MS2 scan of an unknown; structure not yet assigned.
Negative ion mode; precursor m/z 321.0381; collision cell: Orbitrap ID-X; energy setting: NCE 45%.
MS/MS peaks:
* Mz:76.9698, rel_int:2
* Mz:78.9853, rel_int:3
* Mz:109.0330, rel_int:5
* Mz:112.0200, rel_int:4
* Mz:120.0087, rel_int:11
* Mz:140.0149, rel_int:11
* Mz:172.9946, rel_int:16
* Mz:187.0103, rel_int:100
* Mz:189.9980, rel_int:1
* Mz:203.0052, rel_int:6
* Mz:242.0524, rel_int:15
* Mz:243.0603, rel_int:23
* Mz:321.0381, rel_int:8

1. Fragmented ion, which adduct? [M-H]-
2. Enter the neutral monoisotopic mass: 322.0457
3. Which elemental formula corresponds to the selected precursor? C11H14FN2O4S2-
4. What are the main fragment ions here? 243.0603 C10H12FN2O2S-; 242.0524 C10H11FN2O2S-
5. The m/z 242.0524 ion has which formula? C10H11FN2O2S-
6. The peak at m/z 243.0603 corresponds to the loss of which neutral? CH2O2S
7. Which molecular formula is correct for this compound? C11H15FN2O4S2
8. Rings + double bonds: 5
9. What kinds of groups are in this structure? aniline nitrogen; sulfonamide; benzene ring; pyrrolidine; aryl fluoride
10. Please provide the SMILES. C1CCCN1S(=O)(=O)c1ccc(NS(C)(=O)=O)cc1F
